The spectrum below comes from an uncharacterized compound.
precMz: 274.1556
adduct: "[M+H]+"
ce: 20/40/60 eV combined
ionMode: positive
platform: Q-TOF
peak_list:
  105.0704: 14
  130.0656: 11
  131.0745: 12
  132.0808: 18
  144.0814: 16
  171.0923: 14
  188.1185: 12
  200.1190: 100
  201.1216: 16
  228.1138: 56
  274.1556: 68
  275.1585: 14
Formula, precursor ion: C15H20N3O2+. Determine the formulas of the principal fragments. 228.1138 C13H14N3O+; 200.1190 C12H14N3+; 188.1185 C11H14N3+; 171.0923 C11H11N2+; 105.0704 C8H9+. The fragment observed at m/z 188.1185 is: C11H14N3+. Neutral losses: C2H6O (ethanol) to 228.1138. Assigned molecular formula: C15H19N3O2. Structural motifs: amide; benzene ring; pyrazole. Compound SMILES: CCOCC(=O)Nc1cc(-c2cccc(C)c2C)n[nH]1. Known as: N-[3-(2,3-dimethylphenyl)-1H-pyrazol-5-yl]-2-ethoxyacetamide.
